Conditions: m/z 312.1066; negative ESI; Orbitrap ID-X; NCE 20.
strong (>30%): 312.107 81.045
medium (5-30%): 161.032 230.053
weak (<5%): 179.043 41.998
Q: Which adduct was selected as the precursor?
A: [M-H]-
Q: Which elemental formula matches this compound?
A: C13H14F3N5O
Q: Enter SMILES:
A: Cc1nc(C(=O)NCCn2ccnc2C)cc(C(F)(F)F)n1
